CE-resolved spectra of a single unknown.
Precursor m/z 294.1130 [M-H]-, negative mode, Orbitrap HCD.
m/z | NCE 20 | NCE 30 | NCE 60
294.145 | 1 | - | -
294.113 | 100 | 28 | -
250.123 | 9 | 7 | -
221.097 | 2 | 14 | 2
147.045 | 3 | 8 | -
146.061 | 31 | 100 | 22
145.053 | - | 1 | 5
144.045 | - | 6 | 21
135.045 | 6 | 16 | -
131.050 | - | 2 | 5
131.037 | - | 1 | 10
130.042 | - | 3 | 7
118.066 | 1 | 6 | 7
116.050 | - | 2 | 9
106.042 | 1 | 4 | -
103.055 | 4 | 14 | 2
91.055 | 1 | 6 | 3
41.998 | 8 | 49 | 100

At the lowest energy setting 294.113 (C18H16NO3-) is the base peak; at the highest, 41.998 (CNO-) is.
fragments	221.097 C16H13O-; 146.061 C9H8NO-; 144.045 C9H6NO-; 135.045 C8H7O2-; 103.055 C8H7-; 41.998 CNO-
formula	C18H17NO3
smiles	O=C(O)c1ccc(CCNC(=O)C2Cc3ccccc32)cc1
